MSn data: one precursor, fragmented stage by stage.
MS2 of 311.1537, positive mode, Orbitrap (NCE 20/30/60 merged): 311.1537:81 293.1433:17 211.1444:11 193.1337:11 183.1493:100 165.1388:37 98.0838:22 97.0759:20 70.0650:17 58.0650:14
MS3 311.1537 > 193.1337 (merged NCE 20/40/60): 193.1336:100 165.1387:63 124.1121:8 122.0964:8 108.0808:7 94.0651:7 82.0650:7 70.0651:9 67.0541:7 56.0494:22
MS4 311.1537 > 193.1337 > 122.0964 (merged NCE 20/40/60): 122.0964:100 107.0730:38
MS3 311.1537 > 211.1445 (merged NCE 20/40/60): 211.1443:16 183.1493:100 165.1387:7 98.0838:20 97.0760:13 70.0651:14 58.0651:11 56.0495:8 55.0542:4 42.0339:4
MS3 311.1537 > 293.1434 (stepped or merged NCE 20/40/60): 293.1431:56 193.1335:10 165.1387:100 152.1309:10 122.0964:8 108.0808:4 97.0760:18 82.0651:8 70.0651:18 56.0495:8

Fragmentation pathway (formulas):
C14H23N4O2S+ -(C3H6N2OS)-> C11H17N2O+ -(C3H5NO)-> C8H12N+
C14H23N4O2S+ -(C3H4N2S)-> C11H19N2O2+
C14H23N4O2S+ -(H2O)-> C14H21N4OS+
ADDUCT: [M+H]+
FORMULA: C14H22N4O2S
SMILES: C1(C(O)CN2CCN(CC(=O)Nc3nccs3)CC2)CC1
